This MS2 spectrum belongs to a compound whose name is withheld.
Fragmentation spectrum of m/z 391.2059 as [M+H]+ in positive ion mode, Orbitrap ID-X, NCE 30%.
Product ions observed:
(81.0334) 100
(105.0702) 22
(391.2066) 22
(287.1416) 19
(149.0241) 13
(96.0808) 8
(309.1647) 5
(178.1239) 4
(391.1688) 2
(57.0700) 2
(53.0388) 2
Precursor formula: C21H31N2O3S+. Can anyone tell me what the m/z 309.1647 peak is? C16H25N2O2S+. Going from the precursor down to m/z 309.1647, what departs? C5H6O. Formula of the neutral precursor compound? C21H30N2O3S. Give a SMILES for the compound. Cc1cc(C)c(C)c(S(=O)(=O)NCC2CCN(Cc3ccco3)CC2)c1C.
